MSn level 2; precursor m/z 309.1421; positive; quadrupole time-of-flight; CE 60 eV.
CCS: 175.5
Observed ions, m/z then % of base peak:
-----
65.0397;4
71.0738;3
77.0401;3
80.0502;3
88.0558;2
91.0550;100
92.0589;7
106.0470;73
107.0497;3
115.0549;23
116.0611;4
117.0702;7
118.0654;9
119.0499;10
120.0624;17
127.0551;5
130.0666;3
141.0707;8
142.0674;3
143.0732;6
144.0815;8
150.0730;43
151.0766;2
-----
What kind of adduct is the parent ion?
[M+H]+
Composition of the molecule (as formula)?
C16H18F2N2O2
Rings/DBs:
8
What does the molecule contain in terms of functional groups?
tertiary amine, benzene ring
Structure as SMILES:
Cc1ccc(-c2cc(CN3CCOCC(F)(F)C3)on2)cc1
